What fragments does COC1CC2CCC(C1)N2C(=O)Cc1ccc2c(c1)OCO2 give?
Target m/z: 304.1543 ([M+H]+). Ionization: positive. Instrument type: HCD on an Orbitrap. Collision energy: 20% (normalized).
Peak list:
ABUNDANT (>30%): [304.1543 [C17H22NO4+]]
LESS ABUNDANT (5-30%): [140.1066 [C8H14NO+] 142.1223 [C8H16NO+]]
